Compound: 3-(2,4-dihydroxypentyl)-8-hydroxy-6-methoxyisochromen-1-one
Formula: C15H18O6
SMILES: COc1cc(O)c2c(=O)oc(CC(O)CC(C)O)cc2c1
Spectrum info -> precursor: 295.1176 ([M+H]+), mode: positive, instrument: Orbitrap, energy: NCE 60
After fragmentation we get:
135.044(100)
177.055(66)
149.060(59)
191.034(23)
161.060(20)
174.068(16)
133.065(15)
163.039(13)
